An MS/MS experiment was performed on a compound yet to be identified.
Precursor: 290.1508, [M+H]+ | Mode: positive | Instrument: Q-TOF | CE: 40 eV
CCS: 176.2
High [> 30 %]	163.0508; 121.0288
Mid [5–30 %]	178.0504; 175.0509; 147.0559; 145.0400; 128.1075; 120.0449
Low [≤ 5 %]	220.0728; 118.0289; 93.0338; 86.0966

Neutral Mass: 289.1426
Precursor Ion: C15H20N3O3+
Fragments: 175.0509 C9H7N2O2+, 163.0508 C8H7N2O2+, 147.0559 C8H7N2O+, 145.0400 C8H5N2O+, 128.1075 C7H14NO+, 120.0449 C7H6NO+, 118.0289 C7H4NO+, 86.0966 C5H12N+
Formula: C15H19N3O3
Rdbe: 8
Groups: amide; benzene ring
Smiles: CCC(CC)NC(=O)COc1ccc(-c2nnco2)cc1
